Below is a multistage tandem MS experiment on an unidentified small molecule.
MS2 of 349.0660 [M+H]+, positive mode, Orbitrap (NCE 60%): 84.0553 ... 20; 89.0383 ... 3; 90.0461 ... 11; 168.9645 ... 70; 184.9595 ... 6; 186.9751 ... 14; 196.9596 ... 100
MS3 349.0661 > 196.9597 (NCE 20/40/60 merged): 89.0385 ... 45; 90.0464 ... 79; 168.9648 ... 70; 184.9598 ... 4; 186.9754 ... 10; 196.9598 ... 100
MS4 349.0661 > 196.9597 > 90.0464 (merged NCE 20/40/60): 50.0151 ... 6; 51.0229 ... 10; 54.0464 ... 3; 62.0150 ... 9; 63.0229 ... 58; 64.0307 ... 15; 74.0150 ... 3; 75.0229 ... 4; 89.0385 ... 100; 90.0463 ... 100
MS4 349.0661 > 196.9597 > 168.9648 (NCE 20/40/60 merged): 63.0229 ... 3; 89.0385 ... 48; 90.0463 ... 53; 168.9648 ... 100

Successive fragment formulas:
C15H18BrN4O+ -(C7H12N4)-> C8H6BrO+ -(CBrO)-> C7H6+
C15H18BrN4O+ -(C7H12N4)-> C8H6BrO+ -(CO)-> C7H6Br+
Q: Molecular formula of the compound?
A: C15H17BrN4O
Q: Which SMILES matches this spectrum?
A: Cc1ccc(Br)cc1C(=O)N1CCCC1c1nncn1C
